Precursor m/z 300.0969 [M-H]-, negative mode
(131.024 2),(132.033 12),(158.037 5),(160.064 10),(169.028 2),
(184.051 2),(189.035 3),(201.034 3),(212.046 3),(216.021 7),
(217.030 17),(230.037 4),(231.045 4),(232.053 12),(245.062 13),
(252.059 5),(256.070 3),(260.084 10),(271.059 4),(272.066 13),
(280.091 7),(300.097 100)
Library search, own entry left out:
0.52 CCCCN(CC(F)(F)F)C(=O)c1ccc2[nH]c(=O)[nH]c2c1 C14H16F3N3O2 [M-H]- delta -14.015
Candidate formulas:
C13H14F3N3O2 (+1.2 ppm), C8H15ClF3N7 (+4.1 ppm), C8H21ClN5O3P (-9.6 ppm); 36 CHNOPSFCl formulas within 10 ppm
Which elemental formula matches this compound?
C13H14F3N3O2
Substructure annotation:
amide; benzene ring; imidazole; trifluoromethyl
Molecular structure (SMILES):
CCn1c(=O)[nH]c2cc(C(=O)N(C)CC(F)(F)F)ccc21
Instrument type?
Bruker timsTOF Pro 2
Collision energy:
20/40/60 eV combined
CCS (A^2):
167.8
